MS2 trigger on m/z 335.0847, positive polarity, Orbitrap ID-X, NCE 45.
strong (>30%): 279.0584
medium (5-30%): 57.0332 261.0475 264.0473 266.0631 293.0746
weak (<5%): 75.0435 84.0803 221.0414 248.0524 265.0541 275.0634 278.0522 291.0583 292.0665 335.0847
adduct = [M+H]+
formula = C19H14N2O2S
precursor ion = C19H15N2O2S+
fragments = 279.0584 C16H11N2OS+, 266.0631 C16H12NOS+, 261.0475 C16H9N2S+
groups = ketone, nitrile, benzene ring, pyridine, thiophene
smiles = CC(=O)COc1nc(-c2ccccc2)cc(-c2cccs2)c1C#N
